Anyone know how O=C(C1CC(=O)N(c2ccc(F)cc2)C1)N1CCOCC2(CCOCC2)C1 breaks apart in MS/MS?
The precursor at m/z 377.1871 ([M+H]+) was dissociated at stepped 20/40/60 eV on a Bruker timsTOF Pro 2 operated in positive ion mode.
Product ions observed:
ProductMz:
95.030 96.038 97.045 122.041 124.056 126.056 172.134 178.067 226.145 254.139 377.188
Relative intensity:
5 7 5 2 100 3 4 5 10 40 91
ion:
[C6H4F+] [C6H5F+] [C6H6F+] [C7H5FN+] [C7H7FN+] - [C9H18NO2+] [C10H9FNO+] - [C13H20NO4+] [C20H26FN2O4+]
